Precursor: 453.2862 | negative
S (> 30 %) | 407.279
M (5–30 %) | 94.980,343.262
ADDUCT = [M+HCOO]-
CANDIDATE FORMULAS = C20H36F4N4 (+0.9 ppm), C24H40O5 (+1.0 ppm), C15H34F2N10O (-1.3 ppm); 15 CHNOPSFCl formulas within 5 ppm
FORMULA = C24H40O5
FRAGMENTS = 407.279 C24H39O5-
NP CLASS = Terpenoids > Steroids > Cholane steroids
SMILES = CC(CCC(=O)O)C1CCC2C3C(O)CC4CC(O)CCC4(C)C3CC(O)C12C
REPORTED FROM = Homo sapiens, Caenorhabditis elegans
INSTRUMENT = Orbitrap ID-X
COLLISION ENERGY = 60% (normalized)
